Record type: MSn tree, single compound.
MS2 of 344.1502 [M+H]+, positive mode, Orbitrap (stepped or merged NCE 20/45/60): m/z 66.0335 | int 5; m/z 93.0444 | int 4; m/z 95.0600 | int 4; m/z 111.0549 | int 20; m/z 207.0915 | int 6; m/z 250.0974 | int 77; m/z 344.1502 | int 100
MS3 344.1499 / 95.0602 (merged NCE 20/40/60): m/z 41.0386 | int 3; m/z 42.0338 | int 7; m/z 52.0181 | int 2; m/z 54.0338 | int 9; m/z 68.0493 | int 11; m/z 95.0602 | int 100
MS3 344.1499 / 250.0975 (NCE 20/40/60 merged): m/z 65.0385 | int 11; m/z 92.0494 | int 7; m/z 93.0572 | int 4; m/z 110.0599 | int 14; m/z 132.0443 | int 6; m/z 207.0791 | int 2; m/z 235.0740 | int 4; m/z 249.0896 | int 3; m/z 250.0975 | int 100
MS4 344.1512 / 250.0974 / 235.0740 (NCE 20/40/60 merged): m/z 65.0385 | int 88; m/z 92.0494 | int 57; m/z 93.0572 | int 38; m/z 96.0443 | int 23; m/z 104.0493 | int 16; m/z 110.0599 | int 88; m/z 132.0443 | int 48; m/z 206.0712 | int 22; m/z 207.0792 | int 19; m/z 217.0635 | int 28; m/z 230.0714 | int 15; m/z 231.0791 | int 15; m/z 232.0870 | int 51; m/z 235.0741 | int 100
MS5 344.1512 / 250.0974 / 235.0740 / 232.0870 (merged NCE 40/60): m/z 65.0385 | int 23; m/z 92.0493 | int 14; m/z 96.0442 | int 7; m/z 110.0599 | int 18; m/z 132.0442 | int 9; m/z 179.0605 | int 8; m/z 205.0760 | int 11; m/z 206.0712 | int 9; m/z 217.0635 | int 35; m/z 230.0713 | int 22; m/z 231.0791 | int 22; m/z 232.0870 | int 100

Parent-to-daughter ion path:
C20H18N5O+, minus C15H11N3O gives C5H7N2+
C20H18N5O+, minus C5H6N2 gives C15H12N3O+, minus CH3 gives C14H9N3O+
What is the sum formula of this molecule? C20H17N5O. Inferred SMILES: Cc1cncc(C(=O)Nc2cccc(-c3cn4cccc(C)c4n3)c2)n1.
